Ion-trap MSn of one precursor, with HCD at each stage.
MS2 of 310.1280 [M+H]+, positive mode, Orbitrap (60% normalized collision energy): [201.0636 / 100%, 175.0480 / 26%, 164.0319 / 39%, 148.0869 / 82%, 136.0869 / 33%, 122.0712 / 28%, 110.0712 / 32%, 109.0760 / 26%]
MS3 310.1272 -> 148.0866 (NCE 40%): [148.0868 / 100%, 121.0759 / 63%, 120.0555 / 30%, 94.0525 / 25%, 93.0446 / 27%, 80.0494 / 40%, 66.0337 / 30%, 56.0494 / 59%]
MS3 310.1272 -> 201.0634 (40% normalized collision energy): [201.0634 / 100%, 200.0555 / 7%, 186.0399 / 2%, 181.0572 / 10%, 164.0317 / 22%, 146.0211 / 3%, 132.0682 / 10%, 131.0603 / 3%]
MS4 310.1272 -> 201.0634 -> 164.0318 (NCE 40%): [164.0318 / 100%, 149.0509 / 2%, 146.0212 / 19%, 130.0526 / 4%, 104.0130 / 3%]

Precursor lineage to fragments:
C14H15F3N5+ -(C6H5F3N2)-> C8H10N3+
C14H15F3N5+ -(C5H7N3)-> C9H8F3N2+ -(FH4N)-> C9H4F2N+
FORMULA	C14H14F3N5
SMILES	Cc1cc(NC2CN(c3cc(C(F)(F)F)ccn3)C2)ncn1
